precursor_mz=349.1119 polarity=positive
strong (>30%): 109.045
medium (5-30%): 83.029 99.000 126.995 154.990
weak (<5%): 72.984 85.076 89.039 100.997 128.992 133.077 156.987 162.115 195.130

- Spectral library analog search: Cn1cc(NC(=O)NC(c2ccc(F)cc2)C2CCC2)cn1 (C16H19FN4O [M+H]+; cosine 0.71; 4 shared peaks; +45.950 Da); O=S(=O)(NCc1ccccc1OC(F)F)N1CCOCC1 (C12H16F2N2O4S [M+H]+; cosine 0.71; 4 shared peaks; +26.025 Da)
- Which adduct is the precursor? [M+H]+
- Write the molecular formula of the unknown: C18H18ClFN2O2
- Structure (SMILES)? C(=O)(c1cc(Cl)ccc1O)N1CCN(Cc2ccccc2F)CC1
- MS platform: Bruker timsTOF Pro 2
- Energy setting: 60 eV
- Collision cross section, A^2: 184.1
